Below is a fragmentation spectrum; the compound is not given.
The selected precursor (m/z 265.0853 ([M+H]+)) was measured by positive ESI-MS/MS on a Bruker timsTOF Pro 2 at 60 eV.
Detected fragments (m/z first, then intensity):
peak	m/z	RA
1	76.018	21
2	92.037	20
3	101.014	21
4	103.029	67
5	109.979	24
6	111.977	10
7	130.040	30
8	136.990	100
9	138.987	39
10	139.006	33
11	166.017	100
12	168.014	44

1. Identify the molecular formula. C12H13ClN4O
2. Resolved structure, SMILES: CC1C(=O)NCCCN1c1ncc(C#N)cc1Cl
